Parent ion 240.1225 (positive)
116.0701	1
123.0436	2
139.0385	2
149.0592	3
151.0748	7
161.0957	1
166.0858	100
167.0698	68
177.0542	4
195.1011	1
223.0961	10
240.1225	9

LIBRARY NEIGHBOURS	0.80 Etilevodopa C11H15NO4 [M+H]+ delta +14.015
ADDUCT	[M+H]+
CANDIDATE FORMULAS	C10H19F2NOS (-1.3 ppm), C7H18ClN5O2 (+1.3 ppm), C6H18N5O3P (+2.1 ppm), C12H17NO4 (-2.2 ppm), C13H18FNS (+3.4 ppm)
FORMULA	C12H17NO4
FRAGMENTS	223.0961 C12H15O4+, 167.0698 C9H11O3+, 166.0858 C9H12NO2+
CLASS	Benzene and substituted derivatives / Phenethylamines
SMILES	CCOC(=O)C(C)(N)Cc1ccc(O)c(O)c1
NAME	Methyldopate
INSTRUMENT	Orbitrap ID-X
COLLISION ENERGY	20% (normalized)
